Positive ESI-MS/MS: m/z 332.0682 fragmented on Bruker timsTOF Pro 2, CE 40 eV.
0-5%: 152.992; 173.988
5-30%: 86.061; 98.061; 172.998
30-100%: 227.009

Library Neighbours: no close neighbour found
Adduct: [M+H]+
Formula: C13H12F3N3O2S
Fragments: 227.009 C9H5F2N2OS+; 173.988 C8H2N2OS+; 172.998 C6H3F2N2S+; 98.061 C5H8NO+; 86.061 C4H8NO+
Smiles: O=C1CCCN1CCc1nc(-c2cscc2C(F)(F)F)no1
